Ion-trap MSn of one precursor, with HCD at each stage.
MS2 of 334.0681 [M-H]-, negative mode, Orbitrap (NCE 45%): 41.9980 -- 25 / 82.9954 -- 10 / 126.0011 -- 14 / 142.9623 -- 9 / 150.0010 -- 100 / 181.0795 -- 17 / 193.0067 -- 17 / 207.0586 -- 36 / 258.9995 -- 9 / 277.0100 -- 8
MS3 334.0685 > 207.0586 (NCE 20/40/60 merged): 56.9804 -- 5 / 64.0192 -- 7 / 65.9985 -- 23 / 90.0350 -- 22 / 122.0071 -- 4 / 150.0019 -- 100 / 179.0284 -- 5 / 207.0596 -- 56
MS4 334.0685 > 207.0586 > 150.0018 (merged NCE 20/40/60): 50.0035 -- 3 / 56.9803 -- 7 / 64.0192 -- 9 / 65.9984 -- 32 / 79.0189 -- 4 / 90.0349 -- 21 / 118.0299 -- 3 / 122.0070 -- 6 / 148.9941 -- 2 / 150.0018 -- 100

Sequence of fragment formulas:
C15H16N3O2S2- -(C5H5NOS)-> C10H11N2OS- -(C3H7N)-> C7H4NOS-
{"formula": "C15H17N3O2S2", "smiles": "CCN1CCc2c(sc(NC(=O)c3cccs3)c2C(N)=O)C1"}
